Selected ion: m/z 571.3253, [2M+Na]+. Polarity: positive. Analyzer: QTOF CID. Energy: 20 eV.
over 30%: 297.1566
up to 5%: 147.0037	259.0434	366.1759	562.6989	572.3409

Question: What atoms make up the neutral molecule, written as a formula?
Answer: C16H22N2O2
Question: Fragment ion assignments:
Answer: 297.1566 C16H22N2NaO2+
